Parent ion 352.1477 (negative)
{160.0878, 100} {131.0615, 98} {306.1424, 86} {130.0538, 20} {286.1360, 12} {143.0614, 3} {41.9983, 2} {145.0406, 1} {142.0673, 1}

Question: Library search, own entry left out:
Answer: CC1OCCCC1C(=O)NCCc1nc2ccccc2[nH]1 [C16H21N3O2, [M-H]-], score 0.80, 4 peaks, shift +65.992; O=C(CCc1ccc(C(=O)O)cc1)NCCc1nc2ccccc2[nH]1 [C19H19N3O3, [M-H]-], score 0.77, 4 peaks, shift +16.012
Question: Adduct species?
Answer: [M+HCOO]-
Question: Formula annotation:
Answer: C16H19F2N3O
Question: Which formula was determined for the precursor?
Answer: C17H20F2N3O3-
Question: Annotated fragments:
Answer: 306.1424 C16H18F2N3O-, 286.1360 C16H17FN3O-, 160.0878 C9H10N3-, 143.0614 C9H7N2-, 131.0615 C8H7N2-, 130.0538 C8H6N2-
Question: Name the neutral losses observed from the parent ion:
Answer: CH2O2 (formic acid from the adduct) to 306.1424
Question: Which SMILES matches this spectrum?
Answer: O=C(NCCc1nc2ccccc2[nH]1)C1CCCC(F)(F)C1
Question: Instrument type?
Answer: Orbitrap ID-X, MSn scans merged into one pseudo-MS2
Question: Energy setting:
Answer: NCE 15/20/40/60 merged
